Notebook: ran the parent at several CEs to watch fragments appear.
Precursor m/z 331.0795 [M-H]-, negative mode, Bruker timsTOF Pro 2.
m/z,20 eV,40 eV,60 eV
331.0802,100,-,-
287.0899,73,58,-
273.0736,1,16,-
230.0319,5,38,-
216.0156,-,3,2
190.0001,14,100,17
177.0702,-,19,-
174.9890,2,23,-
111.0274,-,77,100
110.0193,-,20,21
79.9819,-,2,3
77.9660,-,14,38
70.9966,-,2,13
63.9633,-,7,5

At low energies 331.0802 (C13H19N2O4S2-) dominates the spectrum; 111.0274 (C6H7S-) does so at high energies.
Composition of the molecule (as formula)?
C13H20N2O4S2
Top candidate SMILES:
Cc1cc(C)c(S(=O)(=O)NC2CCN(CC(=O)O)CC2)s1
